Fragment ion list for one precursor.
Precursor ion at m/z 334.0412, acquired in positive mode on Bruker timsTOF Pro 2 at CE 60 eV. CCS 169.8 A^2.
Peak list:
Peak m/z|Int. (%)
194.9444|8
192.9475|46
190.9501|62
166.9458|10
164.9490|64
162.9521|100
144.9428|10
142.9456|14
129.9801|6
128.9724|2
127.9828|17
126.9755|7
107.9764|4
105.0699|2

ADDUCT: [M+H]+
FORMULA: C14H14Cl2FNO3
SMILES: COC(=O)C1CCN(C(=O)c2cc(F)c(Cl)cc2Cl)CC1
NAME: methyl 1-(2,4-dichloro-5-fluorobenzoyl)piperidine-4-carboxylate
